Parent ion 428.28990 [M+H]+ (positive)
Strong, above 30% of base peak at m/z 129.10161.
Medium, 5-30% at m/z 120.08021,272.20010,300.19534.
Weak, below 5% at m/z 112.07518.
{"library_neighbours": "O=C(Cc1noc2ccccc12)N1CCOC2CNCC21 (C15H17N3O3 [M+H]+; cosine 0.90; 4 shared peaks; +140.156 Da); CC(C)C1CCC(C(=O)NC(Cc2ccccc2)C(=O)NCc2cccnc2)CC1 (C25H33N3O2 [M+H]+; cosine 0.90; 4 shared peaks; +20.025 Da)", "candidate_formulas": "C25H37N3O3 (-2.0 ppm), C19H42ClN3O5 (+3.1 ppm), C23H36F3N3O (+3.7 ppm), C19H43Cl2N5O (-4.3 ppm); 24 CHNOPSFCl formulas within 5 ppm", "formula": "C25H37N3O3", "diagnostic_ions": "120.08021 = phenylalanine immonium", "class": "Carboxylic acids and derivatives", "smiles": "CC(C)C1CCC(C(=O)NC(Cc2ccccc2)C(=O)N2CCC(C(N)=O)CC2)CC1", "instrument": "Orbitrap ID-X", "collision_energy": "NCE 20%"}
